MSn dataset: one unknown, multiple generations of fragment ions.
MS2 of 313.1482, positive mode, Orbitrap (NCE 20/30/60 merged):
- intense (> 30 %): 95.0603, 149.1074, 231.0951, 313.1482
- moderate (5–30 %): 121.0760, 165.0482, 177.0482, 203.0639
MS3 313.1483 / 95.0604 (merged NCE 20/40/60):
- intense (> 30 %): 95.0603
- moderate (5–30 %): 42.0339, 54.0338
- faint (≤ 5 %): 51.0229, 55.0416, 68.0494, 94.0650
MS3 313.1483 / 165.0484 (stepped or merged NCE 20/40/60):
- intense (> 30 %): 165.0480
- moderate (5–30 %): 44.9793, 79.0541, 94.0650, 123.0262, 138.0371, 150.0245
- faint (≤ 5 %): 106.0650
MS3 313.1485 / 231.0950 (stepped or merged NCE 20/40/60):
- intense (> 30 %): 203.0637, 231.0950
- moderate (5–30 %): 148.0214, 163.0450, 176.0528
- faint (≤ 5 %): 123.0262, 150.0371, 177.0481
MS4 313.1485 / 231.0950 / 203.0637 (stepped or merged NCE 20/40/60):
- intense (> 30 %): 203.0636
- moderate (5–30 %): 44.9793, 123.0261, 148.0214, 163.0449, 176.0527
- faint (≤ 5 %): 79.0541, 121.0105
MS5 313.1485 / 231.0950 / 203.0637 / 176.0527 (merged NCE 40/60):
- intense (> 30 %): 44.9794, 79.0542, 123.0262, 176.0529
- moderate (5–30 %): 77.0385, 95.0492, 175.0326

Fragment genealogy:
C17H21N4S+, minus C12H14N2S gives C5H7N2+
C17H21N4S+, minus C9H12N2 gives C8H9N2S+
C17H21N4S+, minus C4H6N2 gives C13H15N2S+, minus C2H4 gives C11H11N2S+, minus CHN gives C10H10NS+
Q: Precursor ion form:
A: [M+H]+
Q: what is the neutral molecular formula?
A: C17H20N4S
Q: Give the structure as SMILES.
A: c1(C)cccc2sc(N3CCCCC3c3cnn(C)c3)nc12
